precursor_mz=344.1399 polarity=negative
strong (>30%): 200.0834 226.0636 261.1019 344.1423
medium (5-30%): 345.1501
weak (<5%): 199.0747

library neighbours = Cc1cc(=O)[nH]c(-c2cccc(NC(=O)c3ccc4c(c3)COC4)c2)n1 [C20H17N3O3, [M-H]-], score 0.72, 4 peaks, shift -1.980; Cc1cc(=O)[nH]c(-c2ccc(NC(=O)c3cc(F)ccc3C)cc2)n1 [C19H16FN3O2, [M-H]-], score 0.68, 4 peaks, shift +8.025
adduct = [M-H]-
candidate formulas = C21H19N3O2 (-1.6 ppm), C18H20FN3O3 (-4.9 ppm), C9H16F5N9 (+6.6 ppm); 56 CHNOPSFCl formulas within 10 ppm
formula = C21H19N3O2
fragments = 226.0636 C12H8N3O2-; 200.0834 C11H10N3O-
groups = amide, benzene ring, pyrimidine
smiles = Cc1cc(=O)[nH]c(-c2cccc(NC(=O)c3ccc4c(c3)CCC4)c2)n1
name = N-[3-(4-methyl-6-oxo-1,6-dihydropyrimidin-2-yl)phenyl]-2,3-dihydro-1H-indene-5-carboxamide
instrument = Bruker timsTOF Pro 2
collision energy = 40 eV
ccs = 189.9
